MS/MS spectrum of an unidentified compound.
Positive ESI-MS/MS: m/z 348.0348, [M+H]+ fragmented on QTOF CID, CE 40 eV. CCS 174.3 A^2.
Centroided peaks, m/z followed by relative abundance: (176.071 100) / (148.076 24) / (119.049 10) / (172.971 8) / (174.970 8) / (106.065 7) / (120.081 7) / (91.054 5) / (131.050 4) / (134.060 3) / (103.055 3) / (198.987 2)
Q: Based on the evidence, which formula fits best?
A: C15H14BrN3O2
Q: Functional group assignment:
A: lactam; benzene ring; pyridine; aryl bromide
Q: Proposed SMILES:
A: CC(Nc1ccc(Br)cn1)c1ccc2c(c1)NC(=O)CO2
Q: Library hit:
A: 6-{1-[(5-bromopyridin-2-yl)amino]ethyl}-3,4-dihydro-2H-1,4-benzoxazin-3-one
